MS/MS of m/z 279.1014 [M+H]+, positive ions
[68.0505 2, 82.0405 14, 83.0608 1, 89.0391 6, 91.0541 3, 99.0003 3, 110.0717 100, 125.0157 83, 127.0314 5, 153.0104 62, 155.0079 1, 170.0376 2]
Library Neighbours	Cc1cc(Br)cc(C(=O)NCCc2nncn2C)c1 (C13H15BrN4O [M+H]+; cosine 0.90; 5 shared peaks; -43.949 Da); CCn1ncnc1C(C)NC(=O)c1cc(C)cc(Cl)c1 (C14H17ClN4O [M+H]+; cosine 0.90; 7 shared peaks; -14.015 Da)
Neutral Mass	278.0934
Candidate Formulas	C16H16F2S (+0.2 ppm), C13H15ClN4O (+2.5 ppm), C12H15N4O2P (+3.1 ppm), C11H19FN2OS2 (+6.6 ppm), C11H19O6P (+7.9 ppm); 35 CHNOPSFCl formulas within 10 ppm
Formula	C13H15ClN4O
Smiles	Cc1ccc(Cl)cc1C(=O)NC(C)(C)c1nnc[nH]1
Instrument	Bruker timsTOF Pro 2
Collision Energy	40 eV
Ccs	167.7
